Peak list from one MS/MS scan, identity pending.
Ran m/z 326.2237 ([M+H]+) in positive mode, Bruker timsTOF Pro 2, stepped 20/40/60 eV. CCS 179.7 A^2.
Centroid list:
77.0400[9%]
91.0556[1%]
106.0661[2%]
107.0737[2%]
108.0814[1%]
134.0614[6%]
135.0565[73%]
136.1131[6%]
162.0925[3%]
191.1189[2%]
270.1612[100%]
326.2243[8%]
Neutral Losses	C4H8 (butene) to 270.1612
Formula	C20H27N3O
Groups	amide, benzene ring, pyrazole
Smiles	CCN(C(=O)c1cc(C2CC2)n(C(C)(C)C)n1)c1ccccc1C
Name	1-tert-butyl-5-cyclopropyl-N-ethyl-N-(2-methylphenyl)-1H-pyrazole-3-carboxamide
